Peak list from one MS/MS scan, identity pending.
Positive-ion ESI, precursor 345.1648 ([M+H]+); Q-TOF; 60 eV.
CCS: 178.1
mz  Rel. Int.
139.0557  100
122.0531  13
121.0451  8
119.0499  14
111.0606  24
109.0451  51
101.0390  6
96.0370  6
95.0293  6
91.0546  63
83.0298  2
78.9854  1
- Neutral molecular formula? C16H25FN2O3S
- Structure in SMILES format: CCC(C)(CC)NC(=O)NC(C)c1ccc(S(C)(=O)=O)c(F)c1
